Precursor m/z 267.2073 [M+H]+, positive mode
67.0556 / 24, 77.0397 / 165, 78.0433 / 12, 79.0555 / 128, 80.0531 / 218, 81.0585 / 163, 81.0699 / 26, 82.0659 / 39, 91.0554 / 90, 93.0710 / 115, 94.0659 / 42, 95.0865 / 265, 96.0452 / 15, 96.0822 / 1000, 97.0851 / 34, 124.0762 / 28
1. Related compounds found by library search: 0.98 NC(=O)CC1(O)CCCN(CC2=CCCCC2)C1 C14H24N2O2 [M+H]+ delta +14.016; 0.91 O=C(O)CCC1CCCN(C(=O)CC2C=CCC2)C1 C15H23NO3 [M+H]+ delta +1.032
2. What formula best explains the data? C15H26N2O2
3. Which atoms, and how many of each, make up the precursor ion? C15H27N2O2+
4. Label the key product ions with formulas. 96.0822 C6H10N+; 95.0865 C7H11+; 81.0585 C5H7N+; 79.0555 C6H7+; 77.0397 C6H5+
5. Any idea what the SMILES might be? O=C(CC1(O)CCCN(CC2=CCCCC2)C1)NC
6. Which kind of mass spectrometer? Bruker timsTOF Pro 2
7. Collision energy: 60 eV
8. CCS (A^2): 164.2
